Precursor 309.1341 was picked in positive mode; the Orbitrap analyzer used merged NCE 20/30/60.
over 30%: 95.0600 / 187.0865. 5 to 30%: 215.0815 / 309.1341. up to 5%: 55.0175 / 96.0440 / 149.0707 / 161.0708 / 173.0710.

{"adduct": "[M+H]+", "neutral_mass": "308.1273", "precursor_ion": "C17H17N4O2+", "fragments": "215.0815 C12H11N2O2+, 187.0865 C11H11N2O+, 149.0707 C8H9N2O+, 95.0600 C5H7N2+", "formula": "C17H16N4O2", "rdbe": "12", "groups": "amide, benzene ring, pyridine, pyrimidine", "smiles": "C(CCC(=O)Nc1ccncc1)c1nc(=O)c2ccccc2[nH]1"}
